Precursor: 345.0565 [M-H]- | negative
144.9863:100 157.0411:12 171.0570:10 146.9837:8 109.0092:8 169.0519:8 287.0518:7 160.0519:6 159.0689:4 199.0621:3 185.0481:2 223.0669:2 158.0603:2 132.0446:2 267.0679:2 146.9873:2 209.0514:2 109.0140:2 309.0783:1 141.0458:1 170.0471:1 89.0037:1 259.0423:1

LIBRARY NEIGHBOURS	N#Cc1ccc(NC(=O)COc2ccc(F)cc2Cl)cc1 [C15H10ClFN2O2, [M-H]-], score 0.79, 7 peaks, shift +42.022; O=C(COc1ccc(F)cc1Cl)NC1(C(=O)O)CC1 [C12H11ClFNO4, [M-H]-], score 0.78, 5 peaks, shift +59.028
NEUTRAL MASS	346.0633
FORMULA	C16H12ClFN4O2
PRECURSOR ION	C16H11ClFN4O2-
FRAGMENTS	199.0621 C10H7N4O-; 169.0519 C9H5N4-; 144.9863 C6H3ClFO-; 109.0092 C6H2FO-
SMILES	O=C(COc1ccc(F)cc1Cl)Nc1ccc(-c2nnc[nH]2)cc1
NAME	2-(2-chloro-4-fluorophenoxy)-N-[4-(4H-1,2,4-triazol-3-yl)phenyl]acetamide
INSTRUMENT	Bruker timsTOF Pro 2
COLLISION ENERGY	40 eV
CCS	182.9
